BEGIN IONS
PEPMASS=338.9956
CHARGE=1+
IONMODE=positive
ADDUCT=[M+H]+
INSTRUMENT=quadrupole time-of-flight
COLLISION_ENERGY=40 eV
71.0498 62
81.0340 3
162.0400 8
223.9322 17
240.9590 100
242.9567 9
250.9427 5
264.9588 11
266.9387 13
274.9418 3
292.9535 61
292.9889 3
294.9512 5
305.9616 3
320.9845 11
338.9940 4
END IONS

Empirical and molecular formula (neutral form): C11H10BrF3N2O2
In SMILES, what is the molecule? O=C(Nc1cc(C(F)(F)F)c(Br)cn1)C1CCCO1
